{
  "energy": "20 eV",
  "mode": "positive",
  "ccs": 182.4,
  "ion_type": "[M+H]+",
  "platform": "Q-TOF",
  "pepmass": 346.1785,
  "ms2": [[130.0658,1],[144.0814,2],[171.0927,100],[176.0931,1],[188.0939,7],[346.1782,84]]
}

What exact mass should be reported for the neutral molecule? 345.1702
Proposed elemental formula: C19H19N7
Fragment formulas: 188.0939 C9H10N5+; 171.0927 C11H11N2+
Enter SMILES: Cn1cc(-c2ccccc2CNc2ncnc3c2ncn3C2CC2)cn1
Identify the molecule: 9-cyclopropyl-N-{[2-(1-methyl-1H-pyrazol-4-yl)phenyl]methyl}-9H-purin-6-amine
